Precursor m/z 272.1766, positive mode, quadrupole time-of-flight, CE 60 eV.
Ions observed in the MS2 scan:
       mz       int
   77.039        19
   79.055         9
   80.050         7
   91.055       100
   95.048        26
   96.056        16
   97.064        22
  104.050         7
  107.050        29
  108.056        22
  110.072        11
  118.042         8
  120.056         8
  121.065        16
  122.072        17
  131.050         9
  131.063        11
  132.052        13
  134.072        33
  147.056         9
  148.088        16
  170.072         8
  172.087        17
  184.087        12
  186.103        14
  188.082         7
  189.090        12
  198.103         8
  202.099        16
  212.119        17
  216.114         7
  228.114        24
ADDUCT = [M+H]+
FORMULA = C16H21N3O
SMILES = c1(Cc2ccccc2OC)nnc2n1CCCCCC2
NAME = 3-[(2-methoxyphenyl)methyl]-5H,6H,7H,8H,9H,10H-[1,2,4]triazolo[4,3-a]azocine
